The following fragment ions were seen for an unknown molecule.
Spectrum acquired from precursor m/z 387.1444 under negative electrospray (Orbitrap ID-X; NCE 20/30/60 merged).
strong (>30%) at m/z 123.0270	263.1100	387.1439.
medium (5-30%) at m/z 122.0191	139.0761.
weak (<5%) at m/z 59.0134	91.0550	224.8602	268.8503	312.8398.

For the [M-H]- case the neutral comes to 387.1444 + 1.0073 = 388.1517 Da.
Formula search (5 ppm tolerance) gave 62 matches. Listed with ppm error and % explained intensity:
C19H26F2O4S -0.8 ppm, 97%
C22H25FO3S +2.1 ppm, 97%
C22H28O2S2 -3.6 ppm, 97%
Tie-break: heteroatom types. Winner C22H28O2S2 (-3.6 ppm, RDBE 9); runner-up C19H26F2O4S needs more element kinds.
Observed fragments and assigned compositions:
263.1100 C15H19O2S-, loss of C7H8S
139.0761 C8H11O2-, loss of C14H16S2
123.0270 C7H7S-, loss of C15H20O2S
122.0191 C7H6S-, loss of C15H21O2S
Substructure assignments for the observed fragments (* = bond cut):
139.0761 *CCC(*)CCCCC(=O)O
Hence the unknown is O=C(O)CCCCC(CCSCc1ccccc1)SCc1ccccc1, corresponding to C22H28O2S2.
